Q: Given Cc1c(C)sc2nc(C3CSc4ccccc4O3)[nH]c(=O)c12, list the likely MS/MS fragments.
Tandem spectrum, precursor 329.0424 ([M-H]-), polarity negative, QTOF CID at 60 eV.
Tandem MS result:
Tall, > 30 %: [125.007 [C6H5OS-]]
Medium, 5–30 %: [93.034 [C6H5O-]; 97.011 [C5H5S-]; 123.998 [C6H4OS-]]
Short, ≤ 5 %: [81.975; 91.018 [C6H3O-]; 96.003 [C5H4S-]; 203.029 [C10H7N2OS-]]
Collision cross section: 190.7
